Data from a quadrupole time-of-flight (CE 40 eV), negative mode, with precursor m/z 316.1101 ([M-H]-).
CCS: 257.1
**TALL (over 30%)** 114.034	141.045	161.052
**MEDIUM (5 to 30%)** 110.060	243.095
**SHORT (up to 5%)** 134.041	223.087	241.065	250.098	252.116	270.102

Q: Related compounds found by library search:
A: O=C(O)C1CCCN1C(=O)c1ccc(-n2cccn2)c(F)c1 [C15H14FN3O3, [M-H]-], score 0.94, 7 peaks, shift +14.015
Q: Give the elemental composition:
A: C16H16FN3O3
Q: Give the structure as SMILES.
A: O=C(O)C1CCCCN1C(=O)c1ccc(-n2cccn2)c(F)c1
